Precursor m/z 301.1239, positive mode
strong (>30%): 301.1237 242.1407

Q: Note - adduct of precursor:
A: [M+H]+
Q: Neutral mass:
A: 300.1157
Q: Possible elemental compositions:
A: C8H15F3N6O3 (+2.8 ppm), C14H16N6S (+3.0 ppm), C13H18ClFN4O (+4.4 ppm), C13H17F5O2 (+5.8 ppm), C13H23F3S2 (-9.0 ppm); 42 CHNOPSFCl formulas within 10 ppm
Q: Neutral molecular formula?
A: C14H16N6S
Q: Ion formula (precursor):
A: C14H17N6S+
Q: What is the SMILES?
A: Cc1cc(C)n2nc(Sc3nc(C)nc(C)c3C)nc2n1
Q: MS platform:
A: Bruker timsTOF Pro 2
Q: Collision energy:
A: 20 eV
Q: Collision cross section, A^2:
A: 174.6
